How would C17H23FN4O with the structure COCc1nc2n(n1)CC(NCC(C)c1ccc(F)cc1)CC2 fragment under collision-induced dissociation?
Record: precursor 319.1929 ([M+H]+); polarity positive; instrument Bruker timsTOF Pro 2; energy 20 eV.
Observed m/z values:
over 30% at m/z 287.1671 [C16H20FN4+], 319.1934 [C17H24FN4O+].
5 to 30% at m/z 267.1611, 232.1250, 270.1412 [C16H17FN3+].
up to 5% at m/z 122.0716 [C6H8N3+].
CCS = 168.2
